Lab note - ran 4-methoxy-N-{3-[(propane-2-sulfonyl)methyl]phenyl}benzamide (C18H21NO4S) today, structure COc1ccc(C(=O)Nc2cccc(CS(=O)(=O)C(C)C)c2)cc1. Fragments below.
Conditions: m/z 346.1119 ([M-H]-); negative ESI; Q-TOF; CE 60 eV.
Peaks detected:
|Mass|relative abundance|annotation|
|-----|-----|-----|
|92.0262|8|C6H4O-|
|118.0295|6|C7H4NO-|
|132.0459|3|C8H6NO-|
|180.0572|4|C13H8O-|
|181.0532|2||
|181.0649|4|C13H9O-|
|194.0613|3|C13H8NO-|
|195.0687|24||
|196.0763|19|C13H10NO-|
|197.0483|2||
|222.0573|12|C14H8NO2-|
|223.0645|100|C14H9NO2-|
